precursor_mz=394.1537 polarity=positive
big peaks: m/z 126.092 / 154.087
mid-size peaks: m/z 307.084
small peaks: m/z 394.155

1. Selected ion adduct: [M+H]+
2. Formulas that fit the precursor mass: C16H27NO8S (+1.7 ppm), C19H24ClN3O4 (+2.3 ppm), C14H26F3NO6S (+8.0 ppm); 118 CHNOPSFCl formulas within 10 ppm
3. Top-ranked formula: C19H24ClN3O4
4. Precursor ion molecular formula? C19H25ClN3O4+
5. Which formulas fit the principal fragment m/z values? 307.084 C15H16ClN2O3+, 154.087 C8H12NO2+, 126.092 C7H12NO+
6. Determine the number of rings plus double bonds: 9
7. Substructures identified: amide; lactam; benzene ring; morpholine; aryl chloride
8. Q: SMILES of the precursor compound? CCC(C(=O)Nc1ccc(C(=O)N2CCOCC2)c(Cl)c1)N1CCCC1=O
9. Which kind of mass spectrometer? Bruker timsTOF Pro 2
10. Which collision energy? 20 eV
11. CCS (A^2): 196.2
